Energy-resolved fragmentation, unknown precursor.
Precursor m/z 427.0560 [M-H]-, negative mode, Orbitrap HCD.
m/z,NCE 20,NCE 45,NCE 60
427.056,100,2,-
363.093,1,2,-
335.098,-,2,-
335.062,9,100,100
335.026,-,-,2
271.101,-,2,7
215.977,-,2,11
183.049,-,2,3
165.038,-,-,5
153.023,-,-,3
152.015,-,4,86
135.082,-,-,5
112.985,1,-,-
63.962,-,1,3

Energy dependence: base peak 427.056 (C18H20ClN2O4S2-) at low CE -> 335.062 (C16H16ClN2O2S-) at high CE.
Peak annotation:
335.062 C16H16ClN2O2S-
Give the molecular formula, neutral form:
C18H21ClN2O4S2
Structure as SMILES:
Cc1cc(C)c(S(=O)(=O)Nc2ccc(Cl)c(N3CCCS3(=O)=O)c2)c(C)c1
